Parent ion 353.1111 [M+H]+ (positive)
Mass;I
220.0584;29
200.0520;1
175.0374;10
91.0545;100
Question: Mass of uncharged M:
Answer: 352.1035
Question: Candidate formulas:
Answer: C17H15F3N2O3 (+1.0 ppm), C8H23ClFN6O2PS (+7.1 ppm), C13H20O11 (+9.3 ppm), C12H13F5N6O (-9.3 ppm), C13H19F3N4S2 (+9.9 ppm); 106 CHNOPSFCl formulas within 10 ppm
Question: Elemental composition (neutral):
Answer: C17H15F3N2O3
Question: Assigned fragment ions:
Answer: 220.0584 C9H9F3NO2+, 175.0374 C8H6F3O+, 91.0545 C7H7+
Question: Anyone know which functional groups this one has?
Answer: amide; imide; urea; benzene ring; trifluoromethyl
Question: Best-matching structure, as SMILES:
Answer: O=C(COc1cccc(C(F)(F)F)c1)NC(=O)NCc1ccccc1
Question: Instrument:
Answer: Bruker timsTOF Pro 2
Question: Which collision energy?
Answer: 20 eV
Question: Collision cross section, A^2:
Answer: 173.8
